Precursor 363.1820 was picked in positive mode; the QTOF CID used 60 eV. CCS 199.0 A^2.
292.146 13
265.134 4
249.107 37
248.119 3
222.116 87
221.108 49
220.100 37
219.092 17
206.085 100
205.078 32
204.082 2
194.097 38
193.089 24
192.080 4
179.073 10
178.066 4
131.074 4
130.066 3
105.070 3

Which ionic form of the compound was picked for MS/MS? [M+H]+
Write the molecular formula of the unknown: C21H22N4O2
Key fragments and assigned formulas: 292.146 C18H18N3O+; 222.116 C15H14N2+; 221.108 C15H13N2+; 220.100 C15H12N2+; 219.092 C15H11N2+; 206.085 C14H10N2+; 205.078 C14H9N2+; 192.080 C14H10N+
Groups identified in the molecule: amide; benzene ring; imidazole
Annotation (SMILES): Cc1ccc(C)c(-n2cnc3cc(C(=O)NC4CC(C(N)=O)C4)ccc32)c1
